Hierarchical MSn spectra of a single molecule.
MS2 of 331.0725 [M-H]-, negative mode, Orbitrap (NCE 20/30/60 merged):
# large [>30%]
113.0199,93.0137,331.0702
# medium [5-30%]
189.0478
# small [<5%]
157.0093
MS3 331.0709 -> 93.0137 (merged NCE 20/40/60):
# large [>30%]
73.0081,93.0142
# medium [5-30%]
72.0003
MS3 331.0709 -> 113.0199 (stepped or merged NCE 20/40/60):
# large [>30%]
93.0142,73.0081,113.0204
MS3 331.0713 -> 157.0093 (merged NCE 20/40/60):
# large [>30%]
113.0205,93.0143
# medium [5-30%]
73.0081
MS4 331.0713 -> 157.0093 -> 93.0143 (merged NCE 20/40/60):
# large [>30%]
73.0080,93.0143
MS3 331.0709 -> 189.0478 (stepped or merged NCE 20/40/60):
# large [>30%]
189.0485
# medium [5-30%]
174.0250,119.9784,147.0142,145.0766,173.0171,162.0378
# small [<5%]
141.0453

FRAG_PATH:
C17H13F2N2OS- -(C11H11FN2OS)-> C6H2F-
Formula	C17H14F2N2OS
Smiles	CC1CCc2sc(NC(=O)c3c(F)cccc3F)c(C#N)c2C1
